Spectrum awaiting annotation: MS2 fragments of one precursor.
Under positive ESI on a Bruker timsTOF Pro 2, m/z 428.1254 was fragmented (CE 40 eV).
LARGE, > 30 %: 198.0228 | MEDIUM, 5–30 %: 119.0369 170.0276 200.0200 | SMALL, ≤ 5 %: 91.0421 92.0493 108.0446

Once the [M+H]+ adduct is accounted for, M = 428.1254 - 1.0073 = 427.1181 Da.
Formula: C19H20F3N3O3S, +0.9 ppm, RDBE 10 (one of 223 candidates at 10 ppm).
Formulas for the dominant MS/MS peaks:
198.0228 C8H8NO3S+, loss of C11H13F3N2
119.0369 C7H5NO+, loss of C12H16F3N2O2S
Product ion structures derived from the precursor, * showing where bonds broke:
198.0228 *C(=O)c1cccc(NS(C)(=O)=O)c1
119.0369 *Nc1cccc(C(*)=O)c1
Solution: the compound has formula C19H20F3N3O3S and SMILES CS(=O)(=O)Nc1cccc(C(=O)N2CCN(c3cccc(C(F)(F)F)c3)CC2)c1.
